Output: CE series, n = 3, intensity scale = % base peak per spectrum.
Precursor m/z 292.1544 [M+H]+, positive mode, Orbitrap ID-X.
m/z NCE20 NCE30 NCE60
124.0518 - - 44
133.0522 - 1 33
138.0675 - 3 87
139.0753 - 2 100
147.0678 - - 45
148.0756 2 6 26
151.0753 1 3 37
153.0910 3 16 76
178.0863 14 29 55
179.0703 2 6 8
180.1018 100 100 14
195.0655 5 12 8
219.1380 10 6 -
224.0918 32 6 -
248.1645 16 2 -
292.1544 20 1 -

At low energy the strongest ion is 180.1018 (C10H14NO2+), but at high energy 139.0753 (C8H11O2+) outgrows it.
FRAGMENTS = 248.1645 C15H22NO2+; 224.0918 C11H14NO4+; 195.0655 C10H11O4+; 180.1018 C10H14NO2+; 178.0863 C10H12NO2+; 153.0910 C9H13O2+; 151.0753 C9H11O2+; 148.0756 C9H10NO+
FORMULA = C16H21NO4
SMILES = COc1cc(OC)cc(C(C(=O)O)N2CC=C(C)CC2)c1
